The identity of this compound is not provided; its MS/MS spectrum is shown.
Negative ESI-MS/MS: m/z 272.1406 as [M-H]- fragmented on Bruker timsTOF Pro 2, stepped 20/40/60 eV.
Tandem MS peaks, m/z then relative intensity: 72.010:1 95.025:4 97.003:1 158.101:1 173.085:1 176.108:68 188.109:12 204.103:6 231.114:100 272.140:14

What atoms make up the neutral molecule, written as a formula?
C15H19N3O2
Q: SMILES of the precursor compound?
Cc1noc(CNC(=O)c2ccc(C(C)(C)C)cc2)n1
What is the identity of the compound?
4-tert-butyl-N-[(3-methyl-1,2,4-oxadiazol-5-yl)methyl]benzamide
